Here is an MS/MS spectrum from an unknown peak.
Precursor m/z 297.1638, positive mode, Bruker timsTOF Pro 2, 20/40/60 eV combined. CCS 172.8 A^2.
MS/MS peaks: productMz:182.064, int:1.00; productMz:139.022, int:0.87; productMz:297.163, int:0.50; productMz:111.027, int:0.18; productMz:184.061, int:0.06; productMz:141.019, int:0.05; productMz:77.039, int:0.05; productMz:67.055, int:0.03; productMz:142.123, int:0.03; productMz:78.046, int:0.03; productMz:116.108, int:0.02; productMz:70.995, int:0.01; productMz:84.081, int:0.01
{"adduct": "[M+H]+", "formula": "C15H24N2O2S", "smiles": "COC1CCN(CCNC(=O)c2cc(C)sc2C)CC1", "name": "N-[2-(4-methoxypiperidin-1-yl)ethyl]-2,5-dimethylthiophene-3-carboxamide"}
